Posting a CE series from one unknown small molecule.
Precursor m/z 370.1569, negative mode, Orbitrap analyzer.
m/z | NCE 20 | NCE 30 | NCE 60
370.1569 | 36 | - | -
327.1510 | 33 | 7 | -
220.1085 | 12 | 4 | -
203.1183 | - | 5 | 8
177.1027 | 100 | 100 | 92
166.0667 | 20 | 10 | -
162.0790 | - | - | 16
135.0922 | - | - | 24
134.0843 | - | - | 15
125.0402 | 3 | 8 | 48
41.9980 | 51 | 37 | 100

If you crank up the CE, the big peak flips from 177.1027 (C10H13N2O-) to 41.9980 (CNO-).
What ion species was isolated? [M-H]-
Fragment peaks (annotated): 327.1510 C19H20FN2O2-; 220.1085 C11H14N3O2-; 177.1027 C10H13N2O-; 162.0790 C9H10N2O-; 135.0922 C8H11N2-; 134.0843 C8H10N2-; 41.9980 CNO-
Which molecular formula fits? C20H22FN3O3
Please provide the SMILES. CC(=O)Nc1c(C)cc(NC(=O)NC2COc3ccc(F)cc3C2)cc1C
